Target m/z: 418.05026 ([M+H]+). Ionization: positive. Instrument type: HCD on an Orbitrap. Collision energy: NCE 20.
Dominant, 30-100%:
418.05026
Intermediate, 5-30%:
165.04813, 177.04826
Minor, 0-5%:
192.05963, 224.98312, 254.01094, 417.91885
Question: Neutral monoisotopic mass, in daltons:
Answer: 417.0429
Question: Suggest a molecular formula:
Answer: C16H14F3N3O3S2
Question: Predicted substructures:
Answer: sulfonamide; benzene ring; thiophene; pyrazole; trifluoromethyl
Question: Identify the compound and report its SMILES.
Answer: Cn1nc(-c2cccs2)cc1CNS(=O)(=O)c1ccc(OC(F)(F)F)cc1
